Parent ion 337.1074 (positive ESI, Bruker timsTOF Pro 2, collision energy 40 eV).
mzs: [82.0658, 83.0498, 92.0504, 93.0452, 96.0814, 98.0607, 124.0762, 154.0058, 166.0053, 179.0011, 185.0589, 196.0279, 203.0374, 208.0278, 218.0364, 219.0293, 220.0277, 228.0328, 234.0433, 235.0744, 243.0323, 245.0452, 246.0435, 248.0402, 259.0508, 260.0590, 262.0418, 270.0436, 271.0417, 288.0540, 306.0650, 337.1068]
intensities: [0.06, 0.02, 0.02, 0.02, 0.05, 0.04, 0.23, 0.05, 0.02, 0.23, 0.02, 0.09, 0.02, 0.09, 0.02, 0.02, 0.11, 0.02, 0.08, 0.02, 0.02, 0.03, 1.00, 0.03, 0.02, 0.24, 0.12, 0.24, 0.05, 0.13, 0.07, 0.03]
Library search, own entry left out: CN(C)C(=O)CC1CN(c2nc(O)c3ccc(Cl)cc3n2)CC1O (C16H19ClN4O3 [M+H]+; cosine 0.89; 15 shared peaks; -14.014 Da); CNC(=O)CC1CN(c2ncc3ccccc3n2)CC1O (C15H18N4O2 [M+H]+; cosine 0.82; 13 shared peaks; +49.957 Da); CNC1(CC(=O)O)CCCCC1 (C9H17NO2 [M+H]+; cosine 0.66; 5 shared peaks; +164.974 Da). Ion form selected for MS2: [M+H]+. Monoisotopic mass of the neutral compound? 336.0989. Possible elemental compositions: C13H21F5S2 (-1.1 ppm), C15H17ClN4O3 (+3.6 ppm), C15H16F4O4 (+4.9 ppm), C10H14F6N4O2 (-5.9 ppm); 94 CHNOPSFCl formulas within 10 ppm. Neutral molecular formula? C15H17ClN4O3. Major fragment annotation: 270.0436 C14H9ClN3O+, 260.0590 C13H11ClN3O+, 246.0435 C12H9ClN3O+. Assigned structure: CNC(=O)CC1CN(c2nc(O)c3ccc(Cl)cc3n2)CC1O.
